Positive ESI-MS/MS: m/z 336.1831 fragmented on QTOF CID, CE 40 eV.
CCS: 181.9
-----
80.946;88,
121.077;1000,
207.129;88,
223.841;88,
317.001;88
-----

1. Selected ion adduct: [M+H]+
2. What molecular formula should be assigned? C19H21N5O
3. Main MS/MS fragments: 121.077 C7H9N2+
4. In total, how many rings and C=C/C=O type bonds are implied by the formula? 12
5. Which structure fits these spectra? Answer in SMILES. c1ccc(-c2noc(CCN3CCN(c4ccccn4)CC3)n2)cc1
